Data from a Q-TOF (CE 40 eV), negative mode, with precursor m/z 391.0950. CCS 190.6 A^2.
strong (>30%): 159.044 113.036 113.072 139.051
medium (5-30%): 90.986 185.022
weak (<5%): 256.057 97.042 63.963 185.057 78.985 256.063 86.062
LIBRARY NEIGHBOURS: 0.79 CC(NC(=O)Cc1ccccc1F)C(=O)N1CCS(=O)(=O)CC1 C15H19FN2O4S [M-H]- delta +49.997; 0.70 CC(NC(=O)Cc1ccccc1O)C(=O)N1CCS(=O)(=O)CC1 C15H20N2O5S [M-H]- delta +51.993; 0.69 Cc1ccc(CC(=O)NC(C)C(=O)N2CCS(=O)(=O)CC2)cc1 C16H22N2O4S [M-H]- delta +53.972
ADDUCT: [M-H]-
CANDIDATE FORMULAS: C17H23F2O4PS (0.0 ppm), C16H19F3N2O4S (+1.3 ppm), C12H19ClFN8O2P (-4.7 ppm), C21H19F3O2S (-8.9 ppm); 187 CHNOPSFCl formulas within 10 ppm
FORMULA: C16H19F3N2O4S
SMILES: CC(NC(=O)Cc1ccc(C(F)(F)F)cc1)C(=O)N1CCS(=O)(=O)CC1
